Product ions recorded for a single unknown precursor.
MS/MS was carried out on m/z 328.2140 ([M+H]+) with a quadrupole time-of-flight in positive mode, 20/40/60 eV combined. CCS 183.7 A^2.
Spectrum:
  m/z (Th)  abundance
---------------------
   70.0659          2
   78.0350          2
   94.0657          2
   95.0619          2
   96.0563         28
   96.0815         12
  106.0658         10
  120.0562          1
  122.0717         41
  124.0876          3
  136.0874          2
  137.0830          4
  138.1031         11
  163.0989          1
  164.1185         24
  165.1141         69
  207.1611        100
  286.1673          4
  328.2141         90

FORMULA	C18H25N5O
SMILES	CC(C)n1cnnc1C1CCCN(CC(=O)Nc2ccccc2)C1
